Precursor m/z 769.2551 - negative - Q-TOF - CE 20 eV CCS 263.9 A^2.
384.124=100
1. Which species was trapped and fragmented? [2M-H]-
2. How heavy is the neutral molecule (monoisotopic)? 385.1308
3. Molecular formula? C16H23N3O6S
